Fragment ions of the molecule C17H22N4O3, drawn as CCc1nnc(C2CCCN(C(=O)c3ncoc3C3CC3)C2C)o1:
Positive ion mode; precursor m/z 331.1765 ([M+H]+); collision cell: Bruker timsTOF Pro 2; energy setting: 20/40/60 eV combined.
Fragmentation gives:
TALL (above 30% of base peak):
136.040 [C7H6NO2+]; 179.118 [C10H15N2O+]; 331.177 [C17H23N4O3+]
MEDIUM (5-30%):
80.050 [C5H6N+]; 108.045 [C6H6NO+]; 153.103 [C8H13N2O+]; 222.125 [C11H16N3O2+]
Collision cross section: 178.0
